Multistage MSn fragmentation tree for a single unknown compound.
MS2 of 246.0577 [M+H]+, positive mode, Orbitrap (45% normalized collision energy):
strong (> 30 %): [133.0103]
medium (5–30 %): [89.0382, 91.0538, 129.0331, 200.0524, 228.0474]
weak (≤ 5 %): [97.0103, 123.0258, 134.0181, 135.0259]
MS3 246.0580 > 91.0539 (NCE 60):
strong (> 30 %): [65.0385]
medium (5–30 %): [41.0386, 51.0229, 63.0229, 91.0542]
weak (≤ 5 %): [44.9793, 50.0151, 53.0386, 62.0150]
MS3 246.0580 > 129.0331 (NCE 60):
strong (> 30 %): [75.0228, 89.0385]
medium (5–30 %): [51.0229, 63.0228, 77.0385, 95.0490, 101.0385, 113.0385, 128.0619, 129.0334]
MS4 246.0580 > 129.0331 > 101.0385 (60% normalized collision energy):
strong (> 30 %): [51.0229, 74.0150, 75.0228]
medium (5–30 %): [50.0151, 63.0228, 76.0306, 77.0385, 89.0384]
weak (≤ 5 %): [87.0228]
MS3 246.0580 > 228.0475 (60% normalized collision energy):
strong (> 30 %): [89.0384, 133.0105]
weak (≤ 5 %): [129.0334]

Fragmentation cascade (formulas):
C13H12NO2S+ -(H2O)-> C13H10NOS+
1. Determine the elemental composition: C13H11NO2S
2. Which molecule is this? 2-cyclopropyl-4-phenyl-1,3-thiazole-5-carboxylic acid
3. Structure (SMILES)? O=C(O)c1sc(C2CC2)nc1-c1ccccc1
